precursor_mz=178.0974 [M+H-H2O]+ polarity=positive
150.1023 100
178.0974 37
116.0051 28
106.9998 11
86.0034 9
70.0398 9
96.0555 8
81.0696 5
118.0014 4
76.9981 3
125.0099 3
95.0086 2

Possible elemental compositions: C9H13N3O2 (-0.5 ppm)
Based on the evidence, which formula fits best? C9H13N3O2
Assign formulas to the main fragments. 150.1023 C8H12N3+; 96.0555 C4H6N3+; 70.0398 C2H4N3+
Which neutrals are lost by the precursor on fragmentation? CO (carbon monoxide) to 150.1023
Can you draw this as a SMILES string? O=C(O)C1CCC(c2ncn[nH]2)CC1
Which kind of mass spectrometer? Orbitrap ID-X
CE: NCE 30%
